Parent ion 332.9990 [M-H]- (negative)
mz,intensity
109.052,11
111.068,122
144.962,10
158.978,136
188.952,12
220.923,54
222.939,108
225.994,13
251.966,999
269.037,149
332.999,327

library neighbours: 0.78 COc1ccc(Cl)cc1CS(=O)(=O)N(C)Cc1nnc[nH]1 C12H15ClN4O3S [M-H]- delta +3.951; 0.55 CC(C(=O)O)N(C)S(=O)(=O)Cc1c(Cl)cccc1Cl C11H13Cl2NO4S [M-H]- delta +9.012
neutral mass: 334.0058
formula: C11H12Cl2N4O2S
name: 1-(3,4-dichlorophenyl)-N-methyl-N-[(4H-1,2,4-triazol-3-yl)methyl]methanesulfonamide
smiles: CN(Cc1nnc[nH]1)S(=O)(=O)Cc1ccc(Cl)c(Cl)c1
instrument: Bruker timsTOF Pro 2
collision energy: 20 eV
ccs: 165.5
